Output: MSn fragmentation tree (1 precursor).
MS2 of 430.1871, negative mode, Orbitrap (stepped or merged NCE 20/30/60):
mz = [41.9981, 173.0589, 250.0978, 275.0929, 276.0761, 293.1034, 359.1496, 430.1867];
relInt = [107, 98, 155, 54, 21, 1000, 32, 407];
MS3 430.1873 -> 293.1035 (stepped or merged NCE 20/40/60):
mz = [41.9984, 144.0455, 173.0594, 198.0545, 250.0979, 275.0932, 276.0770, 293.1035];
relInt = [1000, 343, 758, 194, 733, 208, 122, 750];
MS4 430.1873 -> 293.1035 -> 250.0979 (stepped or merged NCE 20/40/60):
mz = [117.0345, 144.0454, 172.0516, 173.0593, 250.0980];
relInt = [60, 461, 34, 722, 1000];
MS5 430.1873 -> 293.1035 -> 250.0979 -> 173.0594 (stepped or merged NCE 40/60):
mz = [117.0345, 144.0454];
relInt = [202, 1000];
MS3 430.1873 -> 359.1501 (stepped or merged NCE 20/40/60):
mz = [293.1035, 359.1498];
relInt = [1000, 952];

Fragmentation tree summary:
C24H24N5O3- -(C8H11NO)-> C16H13N4O2- -(CHNO)-> C15H12N3O- -(C6H5)-> C9H7N3O-
C24H24N5O3- -(C3H5NO)-> C21H19N4O2-
1. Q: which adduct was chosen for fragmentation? [M-H]-
2. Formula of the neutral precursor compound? C24H25N5O3
3. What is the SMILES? C=CC(=O)N1CCCC(n2nc(-c3ccc(Oc4ccccc4)cc3)c(C(N)=O)c2N)C1
4. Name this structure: Btk inhibitor 2
